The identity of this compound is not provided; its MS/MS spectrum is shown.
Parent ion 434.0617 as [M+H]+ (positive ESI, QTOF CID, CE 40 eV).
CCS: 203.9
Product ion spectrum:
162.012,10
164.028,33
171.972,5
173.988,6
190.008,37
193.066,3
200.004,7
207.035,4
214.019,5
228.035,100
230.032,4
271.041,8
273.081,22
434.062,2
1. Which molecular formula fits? C19H17Cl2N5OS
2. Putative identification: N-[1-(2,4-dichlorophenyl)piperidin-3-yl]-2-(pyrimidin-2-yl)-1,3-thiazole-5-carboxamide
3. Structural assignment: O=C(NC1CCCN(c2ccc(Cl)cc2Cl)C1)c1cnc(-c2ncccn2)s1
